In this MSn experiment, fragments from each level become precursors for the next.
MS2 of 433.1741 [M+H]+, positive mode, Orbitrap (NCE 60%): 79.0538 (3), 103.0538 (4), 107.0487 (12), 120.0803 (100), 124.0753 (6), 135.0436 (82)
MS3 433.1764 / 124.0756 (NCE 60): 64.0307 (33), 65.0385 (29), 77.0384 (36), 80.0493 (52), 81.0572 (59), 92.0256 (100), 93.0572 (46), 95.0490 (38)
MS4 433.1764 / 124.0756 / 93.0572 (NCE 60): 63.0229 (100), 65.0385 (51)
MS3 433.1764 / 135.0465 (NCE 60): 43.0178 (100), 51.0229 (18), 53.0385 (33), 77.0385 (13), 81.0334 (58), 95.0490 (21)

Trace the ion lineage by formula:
C25H25N2O5+, minus C18H15NO4 gives C7H10NO+, minus CH3O gives C6H7N+
1. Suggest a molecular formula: C25H24N2O5
2. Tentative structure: COc1cccc(NC(=O)C(Cc2ccccc2)NC(=O)C2COc3ccccc3O2)c1
3. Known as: EiM08-08788
